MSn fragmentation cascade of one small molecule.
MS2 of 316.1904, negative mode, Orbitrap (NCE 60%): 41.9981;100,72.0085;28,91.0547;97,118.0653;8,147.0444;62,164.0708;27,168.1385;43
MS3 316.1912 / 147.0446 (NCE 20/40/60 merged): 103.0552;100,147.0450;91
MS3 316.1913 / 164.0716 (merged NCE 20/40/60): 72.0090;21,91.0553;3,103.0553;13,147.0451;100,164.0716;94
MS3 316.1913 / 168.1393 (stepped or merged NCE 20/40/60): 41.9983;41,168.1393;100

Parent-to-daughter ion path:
C19H26NO3-, minus C10H19NO gives C9H7O2-
C19H26NO3-, minus C10H16O gives C9H10NO2-
C19H26NO3-, minus C9H8O2 gives C10H18NO-
Adduct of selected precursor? [M-H]-. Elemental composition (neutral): C19H27NO3. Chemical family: Organic acids and derivatives > Carboxylic acids and derivatives > Amino acids, peptides, and analogues. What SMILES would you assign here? CC(C)C1CCC(C(=O)NC(Cc2ccccc2)C(=O)O)CC1. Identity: nateglinide.
